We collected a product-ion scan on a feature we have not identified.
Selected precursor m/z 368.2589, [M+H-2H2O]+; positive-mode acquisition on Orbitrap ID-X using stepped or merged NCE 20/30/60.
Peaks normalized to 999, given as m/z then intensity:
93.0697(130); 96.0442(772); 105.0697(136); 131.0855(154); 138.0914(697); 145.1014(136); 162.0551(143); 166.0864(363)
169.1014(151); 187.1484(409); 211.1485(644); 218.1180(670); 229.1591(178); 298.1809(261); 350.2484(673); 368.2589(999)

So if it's [M+H-2H2O]+, the molecule itself is 368.2589 + 35.0139 = 403.2728 Da.
The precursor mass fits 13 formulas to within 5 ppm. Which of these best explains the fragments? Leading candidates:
C24H37NO4 +1.2 ppm, 100%
C21H38FNO5 -1.6 ppm, 63%
C18H38N5O3P +3.8 ppm, 60%
Since C24H37NO4 explains more fragment intensity than any rival, it was chosen (+1.2 ppm, RDBE 7).
Formulas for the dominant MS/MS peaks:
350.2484 C24H32NO+, loss of water (H2O)
298.1809 C19H24NO2+, loss of C5H10
229.1591 C16H21O+, loss of C8H13NO
218.1180 C13H16NO2+, loss of C11H18
211.1485 C16H19+, loss of C8H15NO2
96.0442 C5H6NO+, loss of C19H28O
Class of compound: Isoindoles and derivatives / Isoindolines
Identified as C12C(CC(C)C)NC(=O)C13C(=O)CC(OC)C(O)CCC(C)=CC3C=C(C)C2C (molecular formula C24H37NO4).
